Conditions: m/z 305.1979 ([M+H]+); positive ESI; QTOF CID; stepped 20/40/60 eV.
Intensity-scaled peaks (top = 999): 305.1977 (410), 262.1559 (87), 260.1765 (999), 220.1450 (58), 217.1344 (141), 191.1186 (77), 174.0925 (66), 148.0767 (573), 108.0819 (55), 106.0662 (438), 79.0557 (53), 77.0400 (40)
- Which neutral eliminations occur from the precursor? CH3NO (formamide (or NH3 + CO)) to 260.1765
- What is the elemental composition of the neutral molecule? C16H24N4O2
- Structural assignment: CC(N)CC(=O)Nc1cccc(CN2CCCC2C(N)=O)c1
